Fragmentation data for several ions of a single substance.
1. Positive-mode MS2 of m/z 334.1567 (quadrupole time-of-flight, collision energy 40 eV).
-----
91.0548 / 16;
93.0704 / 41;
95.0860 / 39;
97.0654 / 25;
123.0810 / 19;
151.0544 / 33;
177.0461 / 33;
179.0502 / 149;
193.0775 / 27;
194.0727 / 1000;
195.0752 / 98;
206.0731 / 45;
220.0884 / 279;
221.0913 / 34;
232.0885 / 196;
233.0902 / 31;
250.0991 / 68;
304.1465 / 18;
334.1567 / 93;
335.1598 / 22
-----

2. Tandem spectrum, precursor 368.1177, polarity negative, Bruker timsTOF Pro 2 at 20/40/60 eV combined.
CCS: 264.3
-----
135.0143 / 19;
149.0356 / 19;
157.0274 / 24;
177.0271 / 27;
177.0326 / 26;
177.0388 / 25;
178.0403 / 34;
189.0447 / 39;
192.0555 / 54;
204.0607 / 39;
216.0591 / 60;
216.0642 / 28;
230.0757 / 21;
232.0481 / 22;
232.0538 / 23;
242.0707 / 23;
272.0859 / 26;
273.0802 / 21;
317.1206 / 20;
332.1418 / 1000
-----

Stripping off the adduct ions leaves 333.1494 from 334.1567 as [M+H]+, 333.1483 from 368.1177 as [M+Cl]-.
Which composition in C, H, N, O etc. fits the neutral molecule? C17H20FN3O3. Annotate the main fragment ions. from the [M+Cl]- precursor, 332.1418 C17H19FN3O3-. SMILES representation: COc1ccc2c(NC3CCOC4(CCOC4)C3)ncnc2c1F. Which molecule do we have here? N-{2,6-dioxaspiro[4.5]decan-9-yl}-8-fluoro-7-methoxyquinazolin-4-amine.
